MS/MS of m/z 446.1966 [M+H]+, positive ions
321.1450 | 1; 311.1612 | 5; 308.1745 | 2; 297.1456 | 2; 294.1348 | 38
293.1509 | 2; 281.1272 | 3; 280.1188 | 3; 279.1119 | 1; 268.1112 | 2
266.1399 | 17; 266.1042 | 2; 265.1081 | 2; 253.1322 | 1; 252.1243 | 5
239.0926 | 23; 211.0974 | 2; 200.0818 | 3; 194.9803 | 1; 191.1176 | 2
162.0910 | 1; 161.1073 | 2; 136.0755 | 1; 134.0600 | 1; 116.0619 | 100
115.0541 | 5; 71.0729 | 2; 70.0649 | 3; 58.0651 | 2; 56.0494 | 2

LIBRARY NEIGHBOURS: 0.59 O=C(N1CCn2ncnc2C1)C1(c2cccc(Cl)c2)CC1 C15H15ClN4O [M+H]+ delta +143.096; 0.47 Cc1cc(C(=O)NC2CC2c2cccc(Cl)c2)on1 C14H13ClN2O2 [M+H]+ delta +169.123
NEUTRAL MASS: 445.1896
CANDIDATE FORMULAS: C20H27N7O3S (-0.6 ppm), C17H34ClF2N5S2 (-4.3 ppm), C12H25F6N7O4 (+4.7 ppm), C18H26F3N7OS (+4.9 ppm); 78 CHNOPSFCl formulas within 5 ppm
FORMULA: C20H27N7O3S
PRECURSOR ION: C20H28N7O3S+
FRAGMENTS: 311.1612 C16H19N6O+, 294.1348 C16H16N5O+, 266.1399 C15H16N5+, 252.1243 C14H14N5+, 239.0926 C13H11N4O+, 116.0619 C9H8+, 115.0541 C9H7+, 70.0649 C4H8N+
CLASS: Piperazines
GROUPS: amide; aniline nitrogen; sulfonamide; benzene ring; piperazine; pyrimidine
NAME: Cerdulatinib
SMILES: CCS(=O)(=O)N1CCN(c2ccc(Nc3ncc(C(N)=O)c(NC4CC4)n3)cc2)CC1
INSTRUMENT: Orbitrap ID-X
COLLISION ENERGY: NCE 60%
